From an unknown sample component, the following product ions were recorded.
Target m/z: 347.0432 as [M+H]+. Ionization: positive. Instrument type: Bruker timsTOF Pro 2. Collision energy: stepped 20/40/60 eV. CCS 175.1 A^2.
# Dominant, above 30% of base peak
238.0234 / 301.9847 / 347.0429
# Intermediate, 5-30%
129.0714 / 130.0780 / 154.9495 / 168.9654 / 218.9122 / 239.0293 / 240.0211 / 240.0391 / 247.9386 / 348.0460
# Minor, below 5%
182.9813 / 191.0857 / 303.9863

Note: [M+H]+ assumed; M = 347.0432 - 1.0073 = 346.0359 Da.
The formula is C13H19BrN2O2S (+2.5 ppm, RDBE 5).
Fragment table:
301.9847 C11H13BrNO2S+, loss of dimethylamine or ethylamine (C2H7N)
240.0391 C11H15BrN+, loss of C2H5NO2S
238.0234 C11H13BrN+, loss of C2H7NO2S
168.9654 C7H6Br+, loss of C6H14N2O2S
154.9495 C6H4Br+, loss of C7H16N2O2S
130.0780 C10H10+, loss of C3H10BrN2O2S
129.0714 C10H9+, loss of C3H11BrN2O2S
Proposed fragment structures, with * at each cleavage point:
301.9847 *S(=O)(=O)N1CCC(c2ccc(Br)cc2)CC1
240.0391 *N1CCC(c2ccc(Br)cc2)CC1
238.0234 *N1CCC(c2ccc(Br)cc2)CC1
168.9654 *C(*)c1ccc(Br)cc1
Compound: CCNS(=O)(=O)N1CCC(c2ccc(Br)cc2)CC1; Formula: C13H19BrN2O2S
